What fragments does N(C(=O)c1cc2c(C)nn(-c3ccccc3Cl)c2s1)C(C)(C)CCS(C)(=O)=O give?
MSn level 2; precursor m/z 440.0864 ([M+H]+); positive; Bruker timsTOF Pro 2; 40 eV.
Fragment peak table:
strong: m/z 241.044 [C13H9N2OS+], 249.025 [C12H10ClN2S+], 256.055 [C13H10N3OS+], 257.062, 275.004 [C13H8ClN2OS+], 292.031 [C13H11ClN3OS+], 405.118 [C19H23N3O3S2+], 440.088 [C19H23ClN3O3S2+]
